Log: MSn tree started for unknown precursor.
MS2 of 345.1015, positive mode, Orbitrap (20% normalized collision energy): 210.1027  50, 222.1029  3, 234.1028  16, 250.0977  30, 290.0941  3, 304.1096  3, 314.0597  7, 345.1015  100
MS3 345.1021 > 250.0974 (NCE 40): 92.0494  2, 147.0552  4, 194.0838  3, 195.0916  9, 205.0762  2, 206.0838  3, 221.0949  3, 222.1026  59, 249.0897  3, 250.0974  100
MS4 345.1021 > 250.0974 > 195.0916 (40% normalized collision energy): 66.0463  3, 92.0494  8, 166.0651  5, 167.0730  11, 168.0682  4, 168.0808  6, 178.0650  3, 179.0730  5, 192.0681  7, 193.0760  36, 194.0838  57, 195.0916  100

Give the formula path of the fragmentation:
C16H17N4O3S+ -(CH5NO2S)-> C15H12N3O+ -(C2HNO)-> C13H11N2+
{"adduct": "[M+H]+", "formula": "C16H16N4O3S", "smiles": "CNS(=O)(=O)CC(=O)Nc1ccc(-n2ncc3ccccc32)cc1"}
